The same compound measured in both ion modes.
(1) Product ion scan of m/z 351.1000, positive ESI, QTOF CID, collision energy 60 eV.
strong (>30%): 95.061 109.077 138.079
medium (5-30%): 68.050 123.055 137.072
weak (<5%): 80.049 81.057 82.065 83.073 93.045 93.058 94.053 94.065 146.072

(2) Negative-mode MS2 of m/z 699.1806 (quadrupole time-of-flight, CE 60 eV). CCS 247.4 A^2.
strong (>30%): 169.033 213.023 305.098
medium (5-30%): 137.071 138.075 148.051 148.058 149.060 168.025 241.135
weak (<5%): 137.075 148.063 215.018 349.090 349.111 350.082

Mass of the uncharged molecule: 350.0927 from 351.1000 as [M+H]+, 350.0939 from 699.1806 as [2M-H]-.
formula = C16H18N2O5S
fragments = from the [M+H]+ precursor, 138.079 C7H10N2O+; 137.072 C7H9N2O+; 123.055 C6H7N2O+; 109.077 C6H9N2+; 95.061 C5H7N2+
smiles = Cc1cc(S(=O)(=O)Nc2c(C)ccn(C)c2=O)cc(C(=O)O)c1C
name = 5-[(1,4-dimethyl-2-oxo-1,2-dihydropyridin-3-yl)sulfamoyl]-2,3-dimethylbenzoic acid
